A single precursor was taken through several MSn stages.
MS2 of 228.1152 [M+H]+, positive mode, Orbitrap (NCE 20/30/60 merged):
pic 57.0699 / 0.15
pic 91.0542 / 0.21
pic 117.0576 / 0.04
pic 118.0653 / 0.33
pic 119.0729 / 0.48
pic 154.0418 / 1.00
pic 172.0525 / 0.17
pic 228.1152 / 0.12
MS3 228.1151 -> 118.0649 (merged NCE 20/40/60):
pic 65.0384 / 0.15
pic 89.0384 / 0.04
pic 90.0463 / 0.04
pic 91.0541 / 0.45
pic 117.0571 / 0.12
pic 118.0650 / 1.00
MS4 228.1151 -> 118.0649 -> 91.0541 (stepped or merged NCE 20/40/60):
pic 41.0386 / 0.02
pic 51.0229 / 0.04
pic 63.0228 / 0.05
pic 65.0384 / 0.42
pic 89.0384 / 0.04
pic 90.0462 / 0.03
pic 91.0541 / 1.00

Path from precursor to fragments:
C12H19ClNO+ -(C4H11ClO)-> C8H8N+ -(CHN)-> C7H7+
Q: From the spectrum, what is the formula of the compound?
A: C12H18ClNO
Q: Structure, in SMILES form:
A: Clc1ccccc1C(O)CNC(C)(C)C
Q: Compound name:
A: 2-(tert-butylamino)-1-(2-chlorophenyl)ethanol
